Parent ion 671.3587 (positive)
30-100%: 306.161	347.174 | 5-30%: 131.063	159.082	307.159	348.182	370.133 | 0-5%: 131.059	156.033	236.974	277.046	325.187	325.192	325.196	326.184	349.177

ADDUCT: [2M+Na]+
FORMULA: C20H24N2O2
FRAGMENTS: 347.174 C20H24N2NaO2+, 159.082 C11H11O+, 131.059 C6H8N2Na+
SMILES: c1ccc(CC(=O)N2CCCCCC2c2ccncc2)c(OC)c1
INSTRUMENT: Bruker timsTOF Pro 2
COLLISION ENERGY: 20/40/60 eV combined
CCS: 245.8
